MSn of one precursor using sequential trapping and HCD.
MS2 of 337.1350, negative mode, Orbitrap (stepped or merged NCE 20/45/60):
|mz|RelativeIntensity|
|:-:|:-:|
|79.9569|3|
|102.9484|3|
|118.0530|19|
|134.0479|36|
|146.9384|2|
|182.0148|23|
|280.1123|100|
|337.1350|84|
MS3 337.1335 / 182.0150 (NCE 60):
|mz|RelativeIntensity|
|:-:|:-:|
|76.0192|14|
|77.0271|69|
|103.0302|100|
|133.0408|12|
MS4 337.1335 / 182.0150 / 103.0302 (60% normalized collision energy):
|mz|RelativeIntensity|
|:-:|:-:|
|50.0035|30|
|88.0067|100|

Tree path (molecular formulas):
C15H21N4O3S-, minus C8H15N2O gives C7H6N2O2S-
Adduct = [M-H]-
Formula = C15H22N4O3S
Smiles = Cc1nnc(-c2c(C)[nH]c(C)c2S(=O)(=O)N2CCCC(C)C2)o1
Name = 1-{[2,5-dimethyl-4-(5-methyl-1,3,4-oxadiazol-2-yl)-1H-pyrrol-3-yl]sulfonyl}-3-methylpiperidine
